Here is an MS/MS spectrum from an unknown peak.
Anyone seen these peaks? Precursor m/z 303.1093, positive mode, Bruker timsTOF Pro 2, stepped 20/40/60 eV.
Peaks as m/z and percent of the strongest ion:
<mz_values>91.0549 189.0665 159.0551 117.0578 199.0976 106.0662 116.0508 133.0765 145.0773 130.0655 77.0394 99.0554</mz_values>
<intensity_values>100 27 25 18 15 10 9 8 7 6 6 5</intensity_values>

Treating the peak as [M+H]+ leaves a neutral of 303.1093 - 1.0073 = 302.1020 Da.
formula_candidates=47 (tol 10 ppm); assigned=C14H14N4O4; error=+1.7 ppm; rdbe=10
Reading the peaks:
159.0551 C9H7N2O+, loss of C5H8N2O3
145.0773 C9H9N2+, loss of C5H6N2O4
133.0765 C8H9N2+, loss of C6H6N2O4
99.0554 C4H7N2O+, loss of C10H8N2O3
91.0549 C7H7+, loss of C7H8N4O4; benzyl/tropylium
77.0394 C6H5+, loss of C8H10N4O4; phenyl
Final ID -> COCc1nn(Cc2nc(Cc3ccccc3)no2)c(=O)o1 | C14H14N4O4
